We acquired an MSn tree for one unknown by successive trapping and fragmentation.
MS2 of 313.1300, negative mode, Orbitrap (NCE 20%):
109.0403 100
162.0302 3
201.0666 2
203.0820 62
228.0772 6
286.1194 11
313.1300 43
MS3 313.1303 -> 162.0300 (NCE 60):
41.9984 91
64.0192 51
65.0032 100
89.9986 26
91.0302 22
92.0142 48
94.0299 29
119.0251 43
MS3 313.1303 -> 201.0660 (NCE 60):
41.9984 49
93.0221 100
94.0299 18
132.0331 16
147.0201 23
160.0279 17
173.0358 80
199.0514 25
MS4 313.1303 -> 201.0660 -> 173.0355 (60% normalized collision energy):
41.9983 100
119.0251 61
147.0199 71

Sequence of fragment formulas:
C16H17N4O3- -(C9H13NO)-> C7H4N3O2-
C16H17N4O3- -(C5H8N2O)-> C11H9N2O2- -(C2H4)-> C9H5N2O2-
{"adduct": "[M-H]-", "formula": "C16H18N4O3", "smiles": "C1(c2noc(C3CC3)n2)CCCCN1C(=O)c1cncc(O)c1"}
